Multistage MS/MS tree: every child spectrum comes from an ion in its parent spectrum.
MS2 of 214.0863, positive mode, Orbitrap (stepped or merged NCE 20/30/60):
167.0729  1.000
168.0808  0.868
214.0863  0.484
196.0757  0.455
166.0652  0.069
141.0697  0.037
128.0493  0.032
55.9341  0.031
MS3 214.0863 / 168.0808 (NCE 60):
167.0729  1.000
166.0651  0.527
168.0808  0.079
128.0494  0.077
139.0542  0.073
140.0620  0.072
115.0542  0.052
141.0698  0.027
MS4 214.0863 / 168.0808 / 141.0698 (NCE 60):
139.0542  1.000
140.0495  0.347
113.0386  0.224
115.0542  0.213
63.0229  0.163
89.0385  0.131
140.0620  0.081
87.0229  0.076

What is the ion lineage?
C13H12NO2+, minus CH2O2 gives C12H10N+, minus CHN gives C11H9+
{"adduct": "[M+H]+", "formula": "C13H11NO2", "smiles": "O=C(O)C1(c2nccc3ccccc23)CC1"}
